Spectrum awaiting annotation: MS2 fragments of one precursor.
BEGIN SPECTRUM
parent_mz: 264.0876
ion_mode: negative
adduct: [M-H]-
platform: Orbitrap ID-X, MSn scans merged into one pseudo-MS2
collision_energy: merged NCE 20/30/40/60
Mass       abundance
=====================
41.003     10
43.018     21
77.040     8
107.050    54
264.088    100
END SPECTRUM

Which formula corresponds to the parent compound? C13H15NO5. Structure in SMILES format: O=C(O)C1CN(C(=O)OCc2ccccc2)CCO1.
